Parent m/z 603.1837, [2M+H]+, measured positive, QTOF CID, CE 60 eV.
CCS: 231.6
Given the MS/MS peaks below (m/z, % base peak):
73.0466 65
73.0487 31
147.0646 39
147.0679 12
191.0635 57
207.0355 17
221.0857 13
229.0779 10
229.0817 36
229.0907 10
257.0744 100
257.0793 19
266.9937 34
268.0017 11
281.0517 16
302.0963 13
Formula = C15H15N3O2S
Smiles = O=C1CCC(C(=O)Nc2nc(Cc3ccccc3)cs2)N1
